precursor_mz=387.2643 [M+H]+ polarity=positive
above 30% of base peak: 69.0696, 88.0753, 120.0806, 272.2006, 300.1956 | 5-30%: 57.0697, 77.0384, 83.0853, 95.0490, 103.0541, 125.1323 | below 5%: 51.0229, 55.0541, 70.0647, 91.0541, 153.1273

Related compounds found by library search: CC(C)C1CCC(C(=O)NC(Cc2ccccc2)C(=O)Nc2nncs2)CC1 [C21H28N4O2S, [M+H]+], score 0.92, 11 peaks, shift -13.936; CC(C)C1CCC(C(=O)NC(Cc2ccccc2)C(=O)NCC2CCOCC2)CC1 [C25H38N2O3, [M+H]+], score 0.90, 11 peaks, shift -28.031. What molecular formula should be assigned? C23H34N2O3. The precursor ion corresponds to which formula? C23H35N2O3+. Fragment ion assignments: 300.1956 C19H26NO2+, 120.0806 C8H10N+, 88.0753 C4H10NO+. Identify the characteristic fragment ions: 120.0806 = phenylalanine immonium; 91.0541 = benzyl/tropylium; 77.0384 = phenyl; 57.0697 = butyl cation. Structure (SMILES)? CC(C)C1CCC(C(=O)NC(Cc2ccccc2)C(=O)N2CCOCC2)CC1. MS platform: Orbitrap ID-X, MSn scans merged into one pseudo-MS2. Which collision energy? NCE 15/20/40/60 merged.
